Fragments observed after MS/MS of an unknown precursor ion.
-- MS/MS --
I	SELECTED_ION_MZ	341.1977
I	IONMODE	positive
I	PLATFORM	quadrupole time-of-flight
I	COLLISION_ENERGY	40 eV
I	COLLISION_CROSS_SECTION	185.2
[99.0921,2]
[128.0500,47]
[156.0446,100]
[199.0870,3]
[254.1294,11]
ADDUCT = [M+H]+
FORMULA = C19H24N4O2
SMILES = CC(C)NC(=O)CN1CCN(C(=O)c2cncc3ccccc23)CC1
NAME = 2-[4-(isoquinoline-4-carbonyl)piperazin-1-yl]-N-(propan-2-yl)acetamide
